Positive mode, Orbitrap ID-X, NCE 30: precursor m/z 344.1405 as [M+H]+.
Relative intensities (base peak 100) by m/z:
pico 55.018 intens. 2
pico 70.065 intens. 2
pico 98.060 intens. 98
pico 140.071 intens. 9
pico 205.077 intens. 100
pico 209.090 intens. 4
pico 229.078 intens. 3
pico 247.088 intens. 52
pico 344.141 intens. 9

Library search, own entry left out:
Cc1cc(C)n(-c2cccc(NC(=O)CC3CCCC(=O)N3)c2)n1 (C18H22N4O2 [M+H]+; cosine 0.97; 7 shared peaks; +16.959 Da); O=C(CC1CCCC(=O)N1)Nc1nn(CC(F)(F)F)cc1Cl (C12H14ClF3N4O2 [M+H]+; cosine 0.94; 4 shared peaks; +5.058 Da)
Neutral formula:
C18H18FN3O3
What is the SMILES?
O=C(CC1CCCC(=O)N1)Nc1ccc(Oc2ccccc2F)nc1
